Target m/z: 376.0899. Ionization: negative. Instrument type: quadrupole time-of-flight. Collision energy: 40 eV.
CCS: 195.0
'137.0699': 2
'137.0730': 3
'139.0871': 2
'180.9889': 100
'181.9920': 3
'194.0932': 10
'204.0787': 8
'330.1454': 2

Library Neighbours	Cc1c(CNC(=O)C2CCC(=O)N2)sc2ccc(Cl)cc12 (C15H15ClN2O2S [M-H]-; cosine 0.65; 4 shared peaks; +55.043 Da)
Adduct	[M-H]-
Candidate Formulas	C18H20ClN3O2S (+1.9 ppm), C12H16FN5O8 (-3.0 ppm), C11H23NO11S (-5.3 ppm), C11H16F5N5O2S (+7.1 ppm), C10H21F2N5O4S2 (-8.3 ppm); 124 CHNOPSFCl formulas within 10 ppm
Formula	C18H20ClN3O2S
Smiles	Cc1c(CNC(=O)N2CCC3(CNC(=O)C3)C2)sc2ccc(Cl)cc12
